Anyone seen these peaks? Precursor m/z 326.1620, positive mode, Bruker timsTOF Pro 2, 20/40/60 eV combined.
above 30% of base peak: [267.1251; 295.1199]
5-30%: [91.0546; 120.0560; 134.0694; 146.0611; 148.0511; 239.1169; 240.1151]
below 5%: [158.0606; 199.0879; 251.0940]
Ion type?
[M+H]+
PRECURSOR_FORMULA:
C17H20N5O2+
Propose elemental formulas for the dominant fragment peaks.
295.1199 C16H15N4O2+; 267.1251 C15H15N4O+; 251.0940 C14H11N4O+; 199.0879 C12H11N2O+; 148.0511 C7H6N3O+; 146.0611 C9H8NO+; 120.0560 C6H6N3+; 91.0546 C7H7+
Predicted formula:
C17H19N5O2
How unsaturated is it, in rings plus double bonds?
11
Anyone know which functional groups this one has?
amide, aniline nitrogen, benzene ring, pyrazole
Deduced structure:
C(Nc1ccc(C)cc1C(=O)NC)c1cc(-c2cnn(C)c2)no1
